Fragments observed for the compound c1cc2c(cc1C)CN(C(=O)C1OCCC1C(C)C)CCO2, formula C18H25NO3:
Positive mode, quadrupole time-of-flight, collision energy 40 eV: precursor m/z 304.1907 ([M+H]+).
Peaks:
strong (>30%): 113.096 [C7H13O+] 83.086 [C6H11+] 184.134 [C10H18NO2+] 95.086 [C7H11+]
medium (5-30%): 147.081 [C10H11O+] 121.065 [C8H9O+] 72.044 [C3H6NO+]
weak (<5%): 164.108 [C10H14NO+] 119.086 [C9H11+] 93.070 [C7H9+] 142.087 [C7H12NO2+]
